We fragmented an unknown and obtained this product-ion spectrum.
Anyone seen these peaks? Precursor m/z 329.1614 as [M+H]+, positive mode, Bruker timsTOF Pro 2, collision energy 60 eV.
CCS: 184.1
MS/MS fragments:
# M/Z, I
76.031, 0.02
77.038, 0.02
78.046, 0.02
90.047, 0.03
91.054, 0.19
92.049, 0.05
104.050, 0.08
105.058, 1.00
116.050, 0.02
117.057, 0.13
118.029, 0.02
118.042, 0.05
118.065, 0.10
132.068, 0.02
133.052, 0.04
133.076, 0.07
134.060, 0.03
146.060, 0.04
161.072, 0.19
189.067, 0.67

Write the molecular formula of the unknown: C17H20N4O3. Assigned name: 2-(3,5-dimethyl-1H-pyrazol-1-yl)ethyl 4-(2-oxoimidazolidin-1-yl)benzoate. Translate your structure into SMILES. Cc1cc(C)n(CCOC(=O)c2ccc(N3CCNC3=O)cc2)n1.
